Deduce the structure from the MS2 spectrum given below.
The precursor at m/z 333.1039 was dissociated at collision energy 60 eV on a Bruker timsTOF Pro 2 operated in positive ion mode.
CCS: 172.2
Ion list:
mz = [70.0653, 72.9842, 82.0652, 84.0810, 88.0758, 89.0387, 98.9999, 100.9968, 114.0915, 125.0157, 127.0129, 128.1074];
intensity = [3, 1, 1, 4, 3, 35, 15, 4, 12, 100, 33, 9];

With [M+H]+ as the ion type, we get M = 333.1039 - 1.0073 = 332.0966.
79 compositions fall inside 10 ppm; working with C14H21ClN2O3S (+1.5 ppm; RDBE 5).
My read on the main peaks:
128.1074 C7H14NO+, loss of C7H8ClNO2S
125.0157 C7H6Cl+, loss of C7H16N2O3S; chlorobenzyl
114.0915 C6H12NO+, loss of C8H10ClNO2S
89.0387 C7H5+, loss of C7H17ClN2O3S
84.0810 C5H10N+, loss of C9H12ClNO3S
For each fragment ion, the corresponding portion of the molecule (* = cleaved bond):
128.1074 *CC(C)N1CCOCC1
125.0157 *c1cccc(Cl)c1C
114.0915 *C(C)N1CCOCC1
89.0387 *c1cccc(*)c1C
The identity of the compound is Cc1c(Cl)cccc1S(=O)(=O)NCC(C)N1CCOCC1, formula C14H21ClN2O3S.
